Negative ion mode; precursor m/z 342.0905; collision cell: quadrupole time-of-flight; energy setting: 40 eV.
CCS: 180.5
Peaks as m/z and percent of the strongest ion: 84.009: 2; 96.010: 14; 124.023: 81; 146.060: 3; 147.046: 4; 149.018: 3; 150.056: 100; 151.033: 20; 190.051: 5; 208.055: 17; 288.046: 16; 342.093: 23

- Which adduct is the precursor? [M-H]-
- Top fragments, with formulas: 288.046 C13H10N3O3S-; 208.055 C9H10N3OS-; 151.033 C7H7N2S-; 150.056 C8H8NO2-; 124.023 C6H6NS-
- Peak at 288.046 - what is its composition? C13H10N3O3S-
- Assign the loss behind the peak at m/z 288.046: C4H6
- Formula: C17H17N3O3S
- Which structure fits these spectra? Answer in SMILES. Cc1sc(NC(=O)CN2C(=O)C3CC=CCC3C2=O)c(C#N)c1C
